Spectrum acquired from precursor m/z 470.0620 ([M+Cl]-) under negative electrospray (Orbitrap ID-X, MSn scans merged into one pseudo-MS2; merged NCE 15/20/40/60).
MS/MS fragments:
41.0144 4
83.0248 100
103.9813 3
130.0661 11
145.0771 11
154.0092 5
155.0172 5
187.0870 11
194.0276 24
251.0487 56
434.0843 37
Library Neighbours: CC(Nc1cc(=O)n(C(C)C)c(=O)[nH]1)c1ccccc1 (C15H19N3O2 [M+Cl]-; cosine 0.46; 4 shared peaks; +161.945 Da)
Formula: C19H21N3O5S2
Fragments: 434.0843 C19H20N3O5S2-; 155.0172 C7H7O2S-; 83.0248 C3H3N2O-
Neutral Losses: ClH (hydrogen chloride) to 434.0843
Smiles: Cc1ccc(S(=O)(=O)Cc2noc(CCNS(=O)(=O)c3ccc(C)cc3)n2)cc1
Name: 4-METHYL-N-(2-{3-[(4-METHYLBENZENESULFONYL)METHYL]-1,2,4-OXADIAZOL-5-YL}ETHYL)BENZENE-1-SULFONAMIDE
